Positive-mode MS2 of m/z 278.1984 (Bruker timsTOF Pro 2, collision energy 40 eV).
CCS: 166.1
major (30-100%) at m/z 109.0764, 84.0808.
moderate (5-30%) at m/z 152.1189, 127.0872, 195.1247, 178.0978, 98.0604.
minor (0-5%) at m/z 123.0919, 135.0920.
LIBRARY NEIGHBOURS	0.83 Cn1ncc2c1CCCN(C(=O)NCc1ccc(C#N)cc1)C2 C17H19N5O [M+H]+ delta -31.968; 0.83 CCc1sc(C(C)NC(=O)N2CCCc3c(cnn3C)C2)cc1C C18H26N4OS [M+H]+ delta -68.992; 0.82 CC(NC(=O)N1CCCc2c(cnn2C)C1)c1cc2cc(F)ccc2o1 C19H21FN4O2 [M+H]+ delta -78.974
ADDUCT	[M+H]+
FORMULA	C14H23N5O
FRAGMENTS	195.1247 C9H15N4O+; 152.1189 C8H14N3+; 127.0872 C6H11N2O+; 109.0764 C6H9N2+; 84.0808 C5H10N+
GROUPS	primary amine, urea, pyrazole
SMILES	n1(C)ncc2c1CCCN(C(=O)NCCC1(N)CC1)C2
